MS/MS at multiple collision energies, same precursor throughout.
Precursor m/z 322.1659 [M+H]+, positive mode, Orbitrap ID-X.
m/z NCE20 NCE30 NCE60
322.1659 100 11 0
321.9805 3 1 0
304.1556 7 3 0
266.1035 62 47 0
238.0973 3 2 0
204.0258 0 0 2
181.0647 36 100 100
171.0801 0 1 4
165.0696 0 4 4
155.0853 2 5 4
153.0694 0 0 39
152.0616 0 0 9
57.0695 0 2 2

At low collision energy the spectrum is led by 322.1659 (C18H20N5O+); at high energy, 181.0647 (C13H9O+) takes over.
formula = C18H19N5O
smiles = CCCCn1nnc(NC(=O)c2ccc(-c3ccccc3)cc2)n1
